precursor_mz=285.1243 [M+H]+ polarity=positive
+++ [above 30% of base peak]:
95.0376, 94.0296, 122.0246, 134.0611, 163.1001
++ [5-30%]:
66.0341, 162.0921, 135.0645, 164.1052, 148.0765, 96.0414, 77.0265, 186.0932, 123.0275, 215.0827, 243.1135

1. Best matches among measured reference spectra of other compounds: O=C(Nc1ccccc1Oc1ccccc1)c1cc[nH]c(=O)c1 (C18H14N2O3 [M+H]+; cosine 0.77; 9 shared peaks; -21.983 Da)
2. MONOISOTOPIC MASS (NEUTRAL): 284.1161
3. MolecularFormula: C16H16N2O3
4. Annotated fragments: 163.1001 C10H13NO+; 134.0611 C8H8NO+; 122.0246 C6H4NO2+; 95.0376 C5H5NO+; 94.0296 C5H4NO+
5. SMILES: Cc1ccc2c(c1)OC(C)CN2C(=O)c1cc[nH]c(=O)c1
6. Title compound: 4-(2,7-dimethyl-3,4-dihydro-2H-1,4-benzoxazine-4-carbonyl)-1,2-dihydropyridin-2-one
7. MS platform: Bruker timsTOF Pro 2
8. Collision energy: 40 eV
9. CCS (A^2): 169.9
